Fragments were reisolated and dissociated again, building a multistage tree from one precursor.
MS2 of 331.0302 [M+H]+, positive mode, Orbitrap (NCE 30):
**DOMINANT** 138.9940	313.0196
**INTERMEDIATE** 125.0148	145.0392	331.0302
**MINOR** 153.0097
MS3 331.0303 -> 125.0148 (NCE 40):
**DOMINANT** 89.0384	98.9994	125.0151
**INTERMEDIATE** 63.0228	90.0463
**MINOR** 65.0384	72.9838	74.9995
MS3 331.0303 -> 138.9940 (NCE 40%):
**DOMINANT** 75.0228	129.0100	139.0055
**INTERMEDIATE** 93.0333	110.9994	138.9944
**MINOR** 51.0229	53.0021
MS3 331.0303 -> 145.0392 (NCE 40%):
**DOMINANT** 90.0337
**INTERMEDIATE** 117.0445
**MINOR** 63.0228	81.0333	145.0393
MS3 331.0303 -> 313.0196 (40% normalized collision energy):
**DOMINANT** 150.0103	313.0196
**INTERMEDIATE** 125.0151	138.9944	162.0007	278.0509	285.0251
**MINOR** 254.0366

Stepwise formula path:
C16H12ClN2O2S+ -(C9H6N2O2S)-> C7H6Cl+
C16H12ClN2O2S+ -(C9H8N2OS)-> C7H4ClO+
C16H12ClN2O2S+ -(C8H7ClOS)-> C8H5N2O+
C16H12ClN2O2S+ -(H2O)-> C16H10ClN2OS+
Q: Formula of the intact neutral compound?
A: C16H11ClN2O2S
Q: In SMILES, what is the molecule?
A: O=C(CSc1nc(=O)c2ccccc2[nH]1)c1ccc(Cl)cc1
